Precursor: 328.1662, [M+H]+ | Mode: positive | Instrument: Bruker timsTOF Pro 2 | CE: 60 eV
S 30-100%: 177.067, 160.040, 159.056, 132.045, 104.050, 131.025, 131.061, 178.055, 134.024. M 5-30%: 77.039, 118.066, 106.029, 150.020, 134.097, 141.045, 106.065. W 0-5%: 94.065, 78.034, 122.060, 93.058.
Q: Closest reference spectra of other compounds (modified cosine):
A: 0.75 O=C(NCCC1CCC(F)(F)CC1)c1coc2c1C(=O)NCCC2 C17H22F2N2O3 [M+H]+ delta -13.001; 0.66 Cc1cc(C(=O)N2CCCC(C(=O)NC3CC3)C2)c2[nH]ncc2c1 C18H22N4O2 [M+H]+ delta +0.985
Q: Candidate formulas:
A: C18H21N3O3 (+1.9 ppm), C12H23F2N3O5 (-5.1 ppm), C13H27F2N3S2 (-7.7 ppm); 36 CHNOPSFCl formulas within 10 ppm
Q: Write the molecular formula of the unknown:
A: C18H21N3O3
Q: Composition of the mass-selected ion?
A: C18H22N3O3+
Q: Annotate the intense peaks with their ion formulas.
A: 177.067 C9H9N2O2+, 160.040 C9H6NO2+, 159.056 C9H7N2O+
Q: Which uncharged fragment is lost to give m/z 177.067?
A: C9H13NO
Q: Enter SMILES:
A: CC(CNc1ccccc1)NC(=O)c1coc2c1C(=O)NCCC2
